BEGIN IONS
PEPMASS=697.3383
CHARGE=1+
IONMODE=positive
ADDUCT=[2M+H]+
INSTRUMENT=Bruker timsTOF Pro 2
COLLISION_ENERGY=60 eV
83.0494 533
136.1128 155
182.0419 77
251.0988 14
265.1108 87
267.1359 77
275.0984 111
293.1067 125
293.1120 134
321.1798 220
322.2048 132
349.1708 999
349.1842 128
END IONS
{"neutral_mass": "348.1661", "formula": "C16H23F3N2O3", "fragments": "182.0419 C6H7F3NO2+, 83.0494 C5H7O+", "rdbe": "5", "groups": "amide; piperidine; trifluoromethyl", "smiles": "CC1(C(=O)N2CCC(C3OCCC3NC(=O)C(F)(F)F)CC2)CC1"}
